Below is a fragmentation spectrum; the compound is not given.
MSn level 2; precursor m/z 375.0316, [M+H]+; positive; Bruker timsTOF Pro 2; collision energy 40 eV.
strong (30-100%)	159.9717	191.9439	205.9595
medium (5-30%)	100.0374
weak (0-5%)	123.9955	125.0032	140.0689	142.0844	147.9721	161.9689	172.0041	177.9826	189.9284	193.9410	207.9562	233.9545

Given [M+H]+, one obtains M = 375.0316 - 1.0073 = 374.0243 Da.
Within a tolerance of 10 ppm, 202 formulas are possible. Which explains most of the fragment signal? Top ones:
C9H10F4N6O2S2 +0.1 ppm, 100%
C13H14N2O7S2 +0.2 ppm, 100%
C10H10ClF3N4O6 +0.6 ppm, 100%
C16H11ClN4O3S +0.8 ppm, 100%
C13H15Cl2F3N2OS +2.4 ppm, 100%
C13H15Cl2F3N2OS and C13H14N2O7S2 explain the fragments about equally well. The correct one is C13H15Cl2F3N2OS (+2.4 ppm, RDBE 5).
Annotated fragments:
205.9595 C7H6Cl2NS+, loss of C6H10F3NO
191.9439 C6H4Cl2NS+, loss of C7H12F3NO
159.9717 C6H4Cl2N+, loss of C7H12F3NOS
100.0374 C2H5F3N+, loss of C11H11Cl2NOS
Fragment-to-structure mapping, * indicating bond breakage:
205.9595 *CSCc1ncc(Cl)cc1Cl
191.9439 *SCc1ncc(Cl)cc1Cl
159.9717 *Cc1ncc(Cl)cc1Cl
100.0374 *N(*)CC(F)(F)F
Confirmed: CC(C)N(CC(F)(F)F)C(=O)CSCc1ncc(Cl)cc1Cl (C13H15Cl2F3N2OS).
